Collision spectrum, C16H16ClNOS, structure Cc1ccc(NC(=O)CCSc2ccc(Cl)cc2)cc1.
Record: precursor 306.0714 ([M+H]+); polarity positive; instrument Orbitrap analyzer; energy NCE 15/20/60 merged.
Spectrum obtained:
44.979; 130 = CHS+ | 91.054; 38 = C7H7+ | 93.057; 93 = C6H7N+ | 106.065; 99 = C7H8N+ | 108.002; 28 = C6H4S+ | 108.081; 1000 = C7H10N+
134.018; 51 = C8H6S+ | 136.034; 105 = C8H8S+ | 142.971; 680 = C6H4ClS+ | 156.987; 174 = C7H6ClS+ | 162.092; 84 = C10H12NO+ | 171.004; 553
198.999; 272 | 306.071; 92 = C16H17ClNOS+
